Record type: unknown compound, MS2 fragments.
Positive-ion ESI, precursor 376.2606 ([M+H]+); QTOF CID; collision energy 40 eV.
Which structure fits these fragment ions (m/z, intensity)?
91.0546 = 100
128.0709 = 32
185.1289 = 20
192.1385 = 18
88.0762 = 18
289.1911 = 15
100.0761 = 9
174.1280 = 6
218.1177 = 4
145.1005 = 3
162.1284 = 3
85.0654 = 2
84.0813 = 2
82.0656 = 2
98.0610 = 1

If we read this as [M+H]+, the neutral should be 376.2606 - 1.0073 = 375.2533 Da.
Q: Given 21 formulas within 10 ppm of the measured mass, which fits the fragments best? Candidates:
C14H33N9OS +1.2 ppm, 82%
C21H33N3O3 +3.0 ppm, 100%
C15H34N7O2P +5.8 ppm, 94%
C14H30FN9O2 +7.1 ppm, 94%
The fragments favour C21H33N3O3 (+3.0 ppm; RDBE 7).
Major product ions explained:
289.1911 C17H25N2O2+, loss of morpholine (C4H9NO)
192.1385 C12H18NO+, loss of C9H16N2O2
185.1289 C9H17N2O2+, loss of C12H17NO
128.0709 C6H10NO2+, loss of C15H24N2O
100.0761 C5H10NO+, loss of C16H24N2O2; methylene-morpholinium
91.0546 C7H7+, loss of C14H27N3O3; benzyl/tropylium
88.0762 C4H10NO+, loss of C17H24N2O2
Taken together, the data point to CC(C)(CNC(=O)N1CCC(COCc2ccccc2)C1)N1CCOCC1 (C21H33N3O3).
